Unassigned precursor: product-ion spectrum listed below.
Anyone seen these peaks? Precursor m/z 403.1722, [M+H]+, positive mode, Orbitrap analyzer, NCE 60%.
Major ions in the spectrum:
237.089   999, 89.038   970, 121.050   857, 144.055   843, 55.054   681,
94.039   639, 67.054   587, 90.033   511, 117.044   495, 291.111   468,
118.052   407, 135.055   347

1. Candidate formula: C19H18N10O
2. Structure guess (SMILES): c1nn(C2CCOCC2)cc1Nc1ncc2nnn(-c3ccc4cn[nH]c4c3)c2n1
3. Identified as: GCN2-IN-1
